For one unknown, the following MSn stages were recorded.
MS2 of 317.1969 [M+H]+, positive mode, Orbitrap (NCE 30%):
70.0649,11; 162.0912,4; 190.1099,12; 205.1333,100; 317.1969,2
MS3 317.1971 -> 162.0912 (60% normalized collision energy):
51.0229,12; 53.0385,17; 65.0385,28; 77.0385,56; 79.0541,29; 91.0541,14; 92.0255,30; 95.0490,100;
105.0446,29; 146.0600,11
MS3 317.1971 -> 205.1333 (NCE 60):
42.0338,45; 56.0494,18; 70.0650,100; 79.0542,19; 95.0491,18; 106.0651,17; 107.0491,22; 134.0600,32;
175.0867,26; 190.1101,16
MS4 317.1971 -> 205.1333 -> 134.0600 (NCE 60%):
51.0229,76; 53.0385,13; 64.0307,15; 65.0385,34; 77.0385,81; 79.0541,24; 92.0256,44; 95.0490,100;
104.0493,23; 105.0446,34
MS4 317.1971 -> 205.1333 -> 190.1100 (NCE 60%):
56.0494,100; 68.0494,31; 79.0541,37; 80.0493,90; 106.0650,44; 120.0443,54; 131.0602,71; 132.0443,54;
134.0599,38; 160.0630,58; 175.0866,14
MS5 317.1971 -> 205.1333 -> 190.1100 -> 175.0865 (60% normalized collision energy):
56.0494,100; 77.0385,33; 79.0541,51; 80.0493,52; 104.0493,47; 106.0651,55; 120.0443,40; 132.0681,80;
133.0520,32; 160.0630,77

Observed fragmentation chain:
C17H25N4O2+ -(C7H13N3O)-> C10H12NO+
C17H25N4O2+ -(C5H8N2O)-> C12H17N2O+ -(C4H9N)-> C8H8NO+
C17H25N4O2+ -(C5H8N2O)-> C12H17N2O+ -(CH3)-> C11H14N2O+ -(CH3)-> C10H11N2O+
1. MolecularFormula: C17H24N4O2
2. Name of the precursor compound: 1-(2-methoxyphenyl)-4-{[3-(propan-2-yl)-1,2,4-oxadiazol-5-yl]methyl}piperazine
3. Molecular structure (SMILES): COc1ccccc1N1CCN(Cc2nc(C(C)C)no2)CC1
